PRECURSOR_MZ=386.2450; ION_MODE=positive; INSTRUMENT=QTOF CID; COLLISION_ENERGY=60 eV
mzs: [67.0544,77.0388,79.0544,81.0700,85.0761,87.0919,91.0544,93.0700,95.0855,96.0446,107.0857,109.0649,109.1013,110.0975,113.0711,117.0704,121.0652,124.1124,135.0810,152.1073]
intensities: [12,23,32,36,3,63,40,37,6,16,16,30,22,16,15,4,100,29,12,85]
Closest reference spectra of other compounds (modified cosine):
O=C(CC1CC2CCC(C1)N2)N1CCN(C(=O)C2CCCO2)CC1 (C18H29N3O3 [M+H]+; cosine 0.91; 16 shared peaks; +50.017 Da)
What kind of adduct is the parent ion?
[M+H]+
Write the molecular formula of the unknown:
C22H31N3O3
Which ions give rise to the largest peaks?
152.1073 C9H14NO+, 121.0652 C8H9O+, 87.0919 C4H11N2+
Degree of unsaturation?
9
Proposed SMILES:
C12CCC(CC(CC(=O)N3CCN(C(=O)Cc4cccc(OC)c4)CC3)C1)N2
